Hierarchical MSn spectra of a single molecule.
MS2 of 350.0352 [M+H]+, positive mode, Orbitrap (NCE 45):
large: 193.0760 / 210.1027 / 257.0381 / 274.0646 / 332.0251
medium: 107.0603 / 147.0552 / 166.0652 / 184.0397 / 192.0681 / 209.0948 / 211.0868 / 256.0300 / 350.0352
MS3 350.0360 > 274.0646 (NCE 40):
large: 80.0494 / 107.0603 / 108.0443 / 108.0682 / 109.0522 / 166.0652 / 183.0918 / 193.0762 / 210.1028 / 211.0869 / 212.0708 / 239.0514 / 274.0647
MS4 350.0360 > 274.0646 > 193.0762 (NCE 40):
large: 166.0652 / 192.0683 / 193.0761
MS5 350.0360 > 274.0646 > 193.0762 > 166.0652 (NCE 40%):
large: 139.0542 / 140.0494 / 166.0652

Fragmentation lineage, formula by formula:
C15H13ClN3O3S+ -(C2HClO)-> C13H12N3O2S+ -(H3NO2S)-> C13H9N2+ -(CHN)-> C12H8N+
formula: C15H12ClN3O3S
smiles: O=C(CCl)Nc1cccc(NC2=NS(=O)(=O)c3ccccc32)c1
